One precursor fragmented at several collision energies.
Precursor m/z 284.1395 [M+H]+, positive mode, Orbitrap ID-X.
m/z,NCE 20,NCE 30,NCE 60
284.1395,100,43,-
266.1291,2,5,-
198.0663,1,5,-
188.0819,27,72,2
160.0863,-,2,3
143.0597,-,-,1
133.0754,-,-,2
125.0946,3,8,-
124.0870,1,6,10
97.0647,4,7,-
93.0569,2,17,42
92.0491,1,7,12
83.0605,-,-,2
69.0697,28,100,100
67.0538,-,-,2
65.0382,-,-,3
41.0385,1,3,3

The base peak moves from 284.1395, C16H18N3O2+, at the lowest energy to 69.0697, C5H9+, at the highest.
- Identify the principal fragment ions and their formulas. 188.0819 C10H10N3O+; 93.0569 C6H7N+; 92.0491 C6H6N+; 69.0697 C5H9+
- Write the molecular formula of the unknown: C16H17N3O2
- Which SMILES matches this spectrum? O=C(Nc1ccc(Oc2cnccn2)cc1)C1CCCC1
